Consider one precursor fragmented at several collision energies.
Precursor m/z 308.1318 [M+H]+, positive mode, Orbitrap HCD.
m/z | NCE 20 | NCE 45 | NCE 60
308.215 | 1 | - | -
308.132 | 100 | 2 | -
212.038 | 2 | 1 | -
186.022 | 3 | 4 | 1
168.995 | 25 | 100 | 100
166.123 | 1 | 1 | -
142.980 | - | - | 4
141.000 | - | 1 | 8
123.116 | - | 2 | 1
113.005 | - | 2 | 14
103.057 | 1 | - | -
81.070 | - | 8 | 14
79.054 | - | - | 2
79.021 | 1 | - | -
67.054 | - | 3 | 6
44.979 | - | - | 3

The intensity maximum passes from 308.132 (C16H22NO3S+) at low energy to 168.995 (C7H5O3S+) at high energy.
Fragments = 168.995 C7H5O3S+, 113.005 C5H5OS+, 81.070 C6H9+
Formula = C16H21NO3S
Smiles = CC1CC2CCCCC2N1C(=O)c1scc2c1OCCO2
